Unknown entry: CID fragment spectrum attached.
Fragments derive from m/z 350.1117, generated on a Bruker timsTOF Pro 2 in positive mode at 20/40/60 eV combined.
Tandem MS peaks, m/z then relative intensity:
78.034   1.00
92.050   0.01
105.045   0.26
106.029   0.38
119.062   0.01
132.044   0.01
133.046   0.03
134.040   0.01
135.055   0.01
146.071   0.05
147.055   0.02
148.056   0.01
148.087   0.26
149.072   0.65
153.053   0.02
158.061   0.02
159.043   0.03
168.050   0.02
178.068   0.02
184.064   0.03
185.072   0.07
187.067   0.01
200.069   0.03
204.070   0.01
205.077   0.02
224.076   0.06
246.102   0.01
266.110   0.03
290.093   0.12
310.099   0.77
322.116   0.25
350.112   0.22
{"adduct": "[M+H]+", "precursor_ion": "C17H15F3N3O2+", "fragments": "322.116 C16H15F3N3O+, 310.099 C17H13FN3O2+, 290.093 C17H12N3O2+, 148.087 C8H10N3+, 78.034 C5H4N+", "formula": "C17H14F3N3O2", "rdbe": "11", "groups": "amide; lactam; benzene ring; pyridine; piperazine; trifluoromethyl", "smiles": "O=C1NCCN(C(=O)c2ccccn2)C1c1ccccc1C(F)(F)F"}
